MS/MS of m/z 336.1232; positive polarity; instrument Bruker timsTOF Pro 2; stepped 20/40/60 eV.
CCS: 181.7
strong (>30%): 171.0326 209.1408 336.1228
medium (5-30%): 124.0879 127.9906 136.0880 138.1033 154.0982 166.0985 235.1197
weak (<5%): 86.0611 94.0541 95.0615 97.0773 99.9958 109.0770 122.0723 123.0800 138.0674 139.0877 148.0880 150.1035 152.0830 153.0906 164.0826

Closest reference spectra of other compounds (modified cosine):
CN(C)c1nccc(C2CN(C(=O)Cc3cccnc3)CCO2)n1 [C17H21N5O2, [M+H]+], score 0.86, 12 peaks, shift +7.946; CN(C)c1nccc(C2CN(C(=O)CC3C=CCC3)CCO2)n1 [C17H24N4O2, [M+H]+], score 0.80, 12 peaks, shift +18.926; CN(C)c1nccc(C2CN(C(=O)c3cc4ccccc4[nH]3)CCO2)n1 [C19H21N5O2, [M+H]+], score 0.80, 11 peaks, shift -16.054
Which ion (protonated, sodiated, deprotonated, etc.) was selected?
[M+H]+
Formula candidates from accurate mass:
C15H18ClN5O2 (+3.0 ppm), C14H19F2NO6 (-6.3 ppm), C11H22N5O3PS (-6.5 ppm); 69 CHNOPSFCl formulas within 10 ppm
Formula:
C15H18ClN5O2
What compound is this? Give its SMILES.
CN(C)c1nccc(C2CN(C(=O)c3cc(Cl)c[nH]3)CCO2)n1
